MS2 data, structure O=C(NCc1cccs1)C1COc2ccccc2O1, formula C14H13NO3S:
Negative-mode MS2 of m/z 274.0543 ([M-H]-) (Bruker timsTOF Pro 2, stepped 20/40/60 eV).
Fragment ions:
108.022[11] <C6H4O2->
109.030[100] <C6H5O2->
121.029[4] <C7H5O2->
135.044[8] <C8H7O2->
149.025[2] <C8H5O3->
216.049[8] <C12H10NOS->
274.055[5] <C14H12NO3S->
